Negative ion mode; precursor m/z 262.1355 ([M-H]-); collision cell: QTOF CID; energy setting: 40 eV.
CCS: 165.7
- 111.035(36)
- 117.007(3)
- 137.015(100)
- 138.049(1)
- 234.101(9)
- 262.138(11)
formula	C14H18FN3O
fragments	234.101 C12H13FN3O-; 111.035 C5H4FN2-
smiles	C1(C2CCN(C(=O)Nc3cncc(F)c3)C2)CCC1
name	3-cyclobutyl-N-(5-fluoropyridin-3-yl)pyrrolidine-1-carboxamide
